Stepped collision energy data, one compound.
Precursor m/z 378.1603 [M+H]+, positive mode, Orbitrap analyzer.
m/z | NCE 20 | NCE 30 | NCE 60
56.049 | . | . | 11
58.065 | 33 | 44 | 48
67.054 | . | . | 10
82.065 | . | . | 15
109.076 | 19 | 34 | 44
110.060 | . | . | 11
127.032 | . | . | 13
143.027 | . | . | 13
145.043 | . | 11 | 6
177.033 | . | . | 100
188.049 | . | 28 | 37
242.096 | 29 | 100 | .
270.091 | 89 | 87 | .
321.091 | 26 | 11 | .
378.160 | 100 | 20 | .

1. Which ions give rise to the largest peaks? 321.091 C13H15N5O3S+; 270.091 C11H16N3O3S+; 242.096 C10H16N3O2S+; 188.049 C6H10N3O2S+; 145.043 C5H9N2OS+; 143.027 C5H7N2OS+; 110.060 C6H8NO+; 109.076 C6H9N2+
2. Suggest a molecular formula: C17H23N5O3S
3. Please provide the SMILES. CCn1cnc(S(=O)(=O)N2CCC(C(=O)Nc3ncccc3C)CC2)c1
4. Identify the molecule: 1-[(1-ethyl-1H-imidazol-4-yl)sulfonyl]-N-(3-methylpyridin-2-yl)piperidine-4-carboxamide
